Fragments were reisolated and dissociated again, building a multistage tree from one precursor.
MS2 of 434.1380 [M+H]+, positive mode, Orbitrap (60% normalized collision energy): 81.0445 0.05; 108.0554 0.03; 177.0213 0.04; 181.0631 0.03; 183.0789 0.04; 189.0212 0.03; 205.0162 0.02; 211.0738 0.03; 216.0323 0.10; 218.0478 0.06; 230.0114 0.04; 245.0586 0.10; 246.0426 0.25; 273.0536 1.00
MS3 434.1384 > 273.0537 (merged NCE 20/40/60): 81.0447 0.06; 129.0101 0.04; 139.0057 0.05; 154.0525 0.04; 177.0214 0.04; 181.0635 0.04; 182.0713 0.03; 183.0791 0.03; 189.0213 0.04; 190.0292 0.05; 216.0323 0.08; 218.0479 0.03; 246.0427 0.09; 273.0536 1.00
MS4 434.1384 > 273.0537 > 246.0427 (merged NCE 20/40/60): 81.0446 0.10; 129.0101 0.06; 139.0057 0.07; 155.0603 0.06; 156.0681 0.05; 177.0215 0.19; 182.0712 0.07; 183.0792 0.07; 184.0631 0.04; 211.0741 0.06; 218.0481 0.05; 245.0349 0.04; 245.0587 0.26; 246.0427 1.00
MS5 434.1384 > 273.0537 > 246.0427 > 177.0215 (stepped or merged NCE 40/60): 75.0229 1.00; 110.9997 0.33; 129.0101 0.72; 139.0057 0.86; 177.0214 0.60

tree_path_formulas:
C23H21ClN5O2+ -(C10H11NO)-> C13H10ClN4O+ -(CHN)-> C12H9ClN3O+
1. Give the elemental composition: C23H20ClN5O2
2. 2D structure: Cc1nn(CC(=O)N2CCCc3ccccc32)c(=O)c2c1cnn2-c1cccc(Cl)c1
